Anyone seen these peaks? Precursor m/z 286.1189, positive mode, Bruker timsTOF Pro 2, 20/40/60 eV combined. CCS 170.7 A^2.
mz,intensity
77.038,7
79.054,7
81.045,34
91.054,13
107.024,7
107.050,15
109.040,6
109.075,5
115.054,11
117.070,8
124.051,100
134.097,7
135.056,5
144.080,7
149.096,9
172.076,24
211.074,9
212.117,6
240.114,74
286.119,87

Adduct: [M+H]+
Neutral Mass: 285.1113
Precursor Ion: C15H16N3O3+
Fragments: 240.114 C14H14N3O+; 124.051 C5H6N3O+; 81.045 C4H5N2+
Formula: C15H15N3O3
Groups: carboxylic acid, amide, benzene ring
Smiles: CCC(NC(=O)c1ccnnc1)(C(=O)O)c1ccccc1
